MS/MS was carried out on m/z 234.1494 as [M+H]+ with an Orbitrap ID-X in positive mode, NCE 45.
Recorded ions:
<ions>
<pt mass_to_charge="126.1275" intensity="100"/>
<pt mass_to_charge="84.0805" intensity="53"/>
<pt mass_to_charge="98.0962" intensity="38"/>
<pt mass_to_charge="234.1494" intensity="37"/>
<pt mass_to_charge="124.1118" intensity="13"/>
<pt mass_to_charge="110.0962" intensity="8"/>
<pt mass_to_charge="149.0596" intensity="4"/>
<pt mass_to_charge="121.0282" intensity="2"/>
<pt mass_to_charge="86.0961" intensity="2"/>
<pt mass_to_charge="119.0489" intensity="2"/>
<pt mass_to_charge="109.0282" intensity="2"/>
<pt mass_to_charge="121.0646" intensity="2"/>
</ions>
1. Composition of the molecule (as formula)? C14H19NO2
2. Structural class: Benzodioxanes / Benzo-1,4-dioxanes
3. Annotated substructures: tertiary amine, benzene ring, piperidine
4. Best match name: Piperoxan
5. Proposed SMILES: c1ccc2c(c1)OCC(CN1CCCCC1)O2
